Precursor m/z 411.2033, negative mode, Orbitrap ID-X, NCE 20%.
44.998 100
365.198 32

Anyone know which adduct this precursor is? [M+HCOO]-
Formulas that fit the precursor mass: C11H24F2N10O2 (-0.2 ppm), C13H27F5N4O2 (-0.9 ppm), C21H26N4O2 (-1.3 ppm), C16H26F4N4O (+2.2 ppm), C18H35FO2S2 (-3.1 ppm); 21 CHNOPSFCl formulas within 5 ppm
Write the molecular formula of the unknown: C21H26N4O2
Proposed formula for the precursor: C22H27N4O4-
Fragment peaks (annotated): 365.198 C21H25N4O2-
SMILES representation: CCNC(=O)c1ccc(NCc2cccc(C(=O)N3CCCCC3)c2)nc1
